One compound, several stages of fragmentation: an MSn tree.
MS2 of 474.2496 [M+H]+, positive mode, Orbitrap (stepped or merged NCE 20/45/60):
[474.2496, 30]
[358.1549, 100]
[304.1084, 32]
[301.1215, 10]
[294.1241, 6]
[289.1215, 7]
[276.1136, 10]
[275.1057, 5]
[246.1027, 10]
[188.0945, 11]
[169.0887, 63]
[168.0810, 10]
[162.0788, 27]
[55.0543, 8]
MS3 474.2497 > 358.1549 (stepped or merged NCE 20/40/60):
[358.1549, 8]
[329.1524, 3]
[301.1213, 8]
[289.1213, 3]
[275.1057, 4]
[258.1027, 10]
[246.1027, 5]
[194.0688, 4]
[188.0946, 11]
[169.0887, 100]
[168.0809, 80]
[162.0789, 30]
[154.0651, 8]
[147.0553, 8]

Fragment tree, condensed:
C27H32N5O3+ -(C5H12N2O)-> C22H20N3O2+
Molecular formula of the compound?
C27H31N5O3
Output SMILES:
COc1cc(C(=O)N2CCC(O)C(N)C2)cc2nc(-c3cc4ccccc4n3CC3CC3)n(C)c12
